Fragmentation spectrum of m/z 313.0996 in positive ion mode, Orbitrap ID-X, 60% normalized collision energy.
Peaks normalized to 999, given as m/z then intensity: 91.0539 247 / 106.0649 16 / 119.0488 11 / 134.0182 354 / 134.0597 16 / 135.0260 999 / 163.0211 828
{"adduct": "[M+H]+", "precursor_ion": "C17H17N2O2S+", "formula": "C17H16N2O2S", "smiles": "Cc1ccccc1NC(=O)NCc1cc(-c2ccoc2)cs1"}
